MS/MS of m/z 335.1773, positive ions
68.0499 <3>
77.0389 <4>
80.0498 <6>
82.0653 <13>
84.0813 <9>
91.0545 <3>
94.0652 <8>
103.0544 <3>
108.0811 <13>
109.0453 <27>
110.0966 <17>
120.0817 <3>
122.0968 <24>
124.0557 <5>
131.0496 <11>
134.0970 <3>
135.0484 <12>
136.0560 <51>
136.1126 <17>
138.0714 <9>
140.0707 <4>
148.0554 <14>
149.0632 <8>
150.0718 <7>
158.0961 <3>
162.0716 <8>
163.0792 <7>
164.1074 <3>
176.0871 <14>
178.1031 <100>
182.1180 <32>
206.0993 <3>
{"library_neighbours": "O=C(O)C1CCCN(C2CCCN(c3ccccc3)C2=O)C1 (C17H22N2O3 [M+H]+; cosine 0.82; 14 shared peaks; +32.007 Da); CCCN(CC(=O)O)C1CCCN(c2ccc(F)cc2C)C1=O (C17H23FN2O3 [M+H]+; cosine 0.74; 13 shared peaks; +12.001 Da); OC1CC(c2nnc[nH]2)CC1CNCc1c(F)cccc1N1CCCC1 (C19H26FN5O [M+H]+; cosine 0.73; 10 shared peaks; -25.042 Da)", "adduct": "[M+H]+", "candidate_formulas": "C15H24F2N2O4 (-1.2 ppm), C10H25ClF2N6O2 (+1.4 ppm), C9H25F2N6O3P (+1.9 ppm), C18H23FN2O3 (+2.3 ppm), C16H25F3N2S (+2.9 ppm); 40 CHNOPSFCl formulas within 10 ppm", "formula": "C18H23FN2O3", "fragments": "182.1180 C10H16NO2+; 178.1031 C11H13FN+; 136.0560 C8H7FN+; 122.0968 C8H12N+; 109.0453 C7H6F+", "groups": "carboxylic acid, lactam, tertiary amine, benzene ring, piperidine, aryl fluoride", "smiles": "Cc1cc(F)ccc1N1CCCC(N2CCCC(C(=O)O)C2)C1=O", "instrument": "Bruker timsTOF Pro 2", "collision_energy": "60 eV", "ccs": "178.2"}
